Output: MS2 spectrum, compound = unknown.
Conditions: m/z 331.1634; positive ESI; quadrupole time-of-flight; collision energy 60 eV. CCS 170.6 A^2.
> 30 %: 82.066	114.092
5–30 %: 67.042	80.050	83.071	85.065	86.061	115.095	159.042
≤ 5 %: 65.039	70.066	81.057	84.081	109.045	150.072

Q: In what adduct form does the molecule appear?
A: [M+H]+
Q: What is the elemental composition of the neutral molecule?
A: C16H21F3N2O2
Q: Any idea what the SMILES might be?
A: COCC1(C(=O)N(C)Cc2ccccc2C(F)(F)F)CCCN1
